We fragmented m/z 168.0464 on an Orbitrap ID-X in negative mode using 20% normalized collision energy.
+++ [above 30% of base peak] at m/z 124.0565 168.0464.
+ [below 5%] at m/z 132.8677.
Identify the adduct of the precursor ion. [M-H]-. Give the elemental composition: C8H8FNO2. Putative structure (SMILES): O=C(O)CNc1cccc(F)c1.
